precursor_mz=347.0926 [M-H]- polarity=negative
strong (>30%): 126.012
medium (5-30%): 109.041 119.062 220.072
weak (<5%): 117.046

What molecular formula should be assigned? C16H17ClN4O3. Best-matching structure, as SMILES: Cn1nc(C(=O)NCCCC(=O)Nc2ccc(Cl)cc2)ccc1=O. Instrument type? Bruker timsTOF Pro 2. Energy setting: 40 eV. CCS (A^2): 180.6.
